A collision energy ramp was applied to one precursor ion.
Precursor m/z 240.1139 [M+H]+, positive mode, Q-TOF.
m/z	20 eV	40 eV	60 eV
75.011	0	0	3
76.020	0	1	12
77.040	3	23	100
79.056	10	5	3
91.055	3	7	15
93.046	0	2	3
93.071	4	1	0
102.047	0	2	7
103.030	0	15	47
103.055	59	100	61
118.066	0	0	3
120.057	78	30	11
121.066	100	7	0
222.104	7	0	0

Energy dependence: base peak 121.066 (C8H9O+) at low CE -> 77.040 (C6H5+) at high CE.
{"fragments": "121.066 C8H9O+; 120.057 C6H6N3+; 103.055 C8H7+; 103.030 C6H3N2+; 91.055 C7H7+; 79.056 C6H7+; 77.040 C6H5+; 76.020 C5H2N+", "formula": "C14H13N3O", "smiles": "c1cc(NC(CO)c2ccccc2)ncc1C#N"}
